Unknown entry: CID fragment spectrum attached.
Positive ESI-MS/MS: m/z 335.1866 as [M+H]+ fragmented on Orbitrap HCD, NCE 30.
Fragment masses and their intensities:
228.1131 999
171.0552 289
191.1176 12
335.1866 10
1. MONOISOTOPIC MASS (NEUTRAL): 334.1794
2. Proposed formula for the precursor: C20H23N4O+
3. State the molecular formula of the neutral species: C20H22N4O
4. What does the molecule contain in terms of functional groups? amide, aniline nitrogen, benzene ring, pyridine
5. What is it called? N-{3-[METHYL(PHENYL)AMINO]PROPYL}-1-(PYRIDIN-3-YL)-1H-PYRROLE-2-CARBOXAMIDE
6. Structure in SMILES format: c1cc(C(=O)NCCCN(C)c2ccccc2)n(-c2cccnc2)c1
